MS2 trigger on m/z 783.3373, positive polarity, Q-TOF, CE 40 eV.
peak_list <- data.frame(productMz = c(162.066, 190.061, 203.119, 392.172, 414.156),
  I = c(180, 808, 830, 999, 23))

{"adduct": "[2M+H]+", "formula": "C21H21N5O3", "smiles": "c1cc2[nH]c(C)c(CC(=O)N3CCC(Oc4cccc(C#N)c4)CC3)c(=O)n2n1"}
